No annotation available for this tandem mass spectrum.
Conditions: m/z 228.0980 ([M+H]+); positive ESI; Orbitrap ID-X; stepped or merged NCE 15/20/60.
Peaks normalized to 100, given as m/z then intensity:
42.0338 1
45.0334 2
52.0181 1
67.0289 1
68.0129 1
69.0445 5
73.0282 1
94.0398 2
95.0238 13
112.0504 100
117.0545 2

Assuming [M+H]+, what neutral mass results? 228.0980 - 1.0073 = 227.0907 Da.
We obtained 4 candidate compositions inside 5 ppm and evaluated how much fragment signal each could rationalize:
C9H13N3O4 +0.5 ppm, 100%
C7H15F2N3OS +1.5 ppm, 6%
C6H14FN3O5 -4.5 ppm, 5%
Result: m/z 117.0545 explained (C5H9O3+, C9H13N3O4); not explained (C7H15F2N3OS).
On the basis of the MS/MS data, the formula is C9H13N3O4 (+0.5 ppm; 5 rings and double bonds).
Consistent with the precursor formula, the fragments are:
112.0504 C4H6N3O+, loss of C5H8O3
95.0238 C4H3N2O+, loss of C5H11NO3
69.0445 C3H5N2+, loss of C6H9NO4
Here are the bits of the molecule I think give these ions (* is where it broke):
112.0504 *n1ccc(N)nc1=O
95.0238 *c1ccn(*)c(=O)n1
Class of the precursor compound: Nucleosides, nucleotides, and analogues > Pyrimidine nucleosides > Pyrimidine 2-deoxyribonucleosides
Best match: Nc1ccn(C2CC(O)C(CO)O2)c(=O)n1 [C9H13N3O4]
Exact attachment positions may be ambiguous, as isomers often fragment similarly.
